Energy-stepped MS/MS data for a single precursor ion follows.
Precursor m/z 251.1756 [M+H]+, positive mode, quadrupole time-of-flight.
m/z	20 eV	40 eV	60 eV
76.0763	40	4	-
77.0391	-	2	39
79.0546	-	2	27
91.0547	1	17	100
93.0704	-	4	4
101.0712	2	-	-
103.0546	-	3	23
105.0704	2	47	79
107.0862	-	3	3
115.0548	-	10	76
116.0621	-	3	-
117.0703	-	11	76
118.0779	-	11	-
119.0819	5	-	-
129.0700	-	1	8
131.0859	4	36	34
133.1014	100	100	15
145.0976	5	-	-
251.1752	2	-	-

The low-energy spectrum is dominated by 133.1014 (C10H13+), the high-energy spectrum by 91.0547 (C7H7+).
Q: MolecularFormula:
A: C14H22N2O2
Q: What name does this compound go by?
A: 1-[1-(2,6-dimethylphenyl)ethyl]-3-[(2R)-2-hydroxypropyl]urea
Q: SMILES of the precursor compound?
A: Cc1cccc(C)c1C(C)NC(=O)NCC(C)O
